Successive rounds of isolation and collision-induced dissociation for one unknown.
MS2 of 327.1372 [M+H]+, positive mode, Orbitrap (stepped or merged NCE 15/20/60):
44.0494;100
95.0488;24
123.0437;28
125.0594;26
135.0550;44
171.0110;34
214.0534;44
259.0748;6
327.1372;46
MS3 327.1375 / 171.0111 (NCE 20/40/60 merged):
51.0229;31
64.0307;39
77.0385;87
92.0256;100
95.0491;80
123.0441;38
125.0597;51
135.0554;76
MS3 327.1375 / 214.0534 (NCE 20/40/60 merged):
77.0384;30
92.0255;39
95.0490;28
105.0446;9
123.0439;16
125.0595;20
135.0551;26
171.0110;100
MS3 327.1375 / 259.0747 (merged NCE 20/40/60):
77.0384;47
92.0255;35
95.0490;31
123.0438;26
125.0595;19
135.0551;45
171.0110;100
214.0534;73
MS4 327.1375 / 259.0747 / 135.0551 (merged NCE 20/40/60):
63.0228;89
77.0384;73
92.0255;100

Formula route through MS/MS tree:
C15H23N2O4S+, minus C8H16N2O gives C7H7O3S+
C15H23N2O4S+, minus C6H11NO gives C9H12NO3S+
C15H23N2O4S+, minus C5H8 gives C10H15N2O4S+
formula: C15H22N2O4S
smiles: COc1ccc(S(=O)(=O)N(C)CC(=O)NC2CCCC2)cc1
name: N-cyclopentyl-2-[[(4-methoxyphenyl)sulfonyl](methyl)amino]acetamide
